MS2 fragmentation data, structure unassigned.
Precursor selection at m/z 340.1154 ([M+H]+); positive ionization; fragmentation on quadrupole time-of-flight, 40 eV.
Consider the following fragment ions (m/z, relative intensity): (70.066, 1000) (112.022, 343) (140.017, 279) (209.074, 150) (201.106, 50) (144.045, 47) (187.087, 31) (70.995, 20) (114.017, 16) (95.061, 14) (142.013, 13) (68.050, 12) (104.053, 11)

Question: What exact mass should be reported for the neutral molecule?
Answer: 339.1075
Question: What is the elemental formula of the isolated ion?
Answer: C15H22N3O2S2+
Question: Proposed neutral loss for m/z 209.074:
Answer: C5H9NOS
Question: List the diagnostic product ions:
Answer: 70.066 = pyrrolinium (proline/pyrrolidine immonium)
Question: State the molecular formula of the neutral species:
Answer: C15H21N3O2S2
Question: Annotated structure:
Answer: Cc1nc(CC(=O)N2CCCC2C(=O)N2CCSCC2)cs1
Question: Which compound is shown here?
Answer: 2-(2-methyl-1,3-thiazol-4-yl)-1-[2-(thiomorpholine-4-carbonyl)pyrrolidin-1-yl]ethan-1-one
